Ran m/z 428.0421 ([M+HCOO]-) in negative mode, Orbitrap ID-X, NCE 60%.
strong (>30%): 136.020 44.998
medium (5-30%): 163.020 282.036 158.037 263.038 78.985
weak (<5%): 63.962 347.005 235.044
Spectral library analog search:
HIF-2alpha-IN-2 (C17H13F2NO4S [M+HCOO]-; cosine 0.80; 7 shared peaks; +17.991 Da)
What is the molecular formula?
C17H12F3NO4S
Exercise: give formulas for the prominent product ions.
282.036 C16H6F2NO2-; 163.020 C9H4FO2-; 136.020 C7H3FNO-; 78.985 CH3O2S-; 63.962 O2S-
Predicted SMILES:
CS(=O)(=O)c1ccc(Oc2cc(F)cc(C#N)c2)c2c1C(O)C(F)(F)C2
